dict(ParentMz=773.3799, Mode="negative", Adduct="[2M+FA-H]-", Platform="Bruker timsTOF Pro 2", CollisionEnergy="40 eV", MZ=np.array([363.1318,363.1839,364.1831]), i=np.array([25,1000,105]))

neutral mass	364.1899
formula	C21H24N4O2
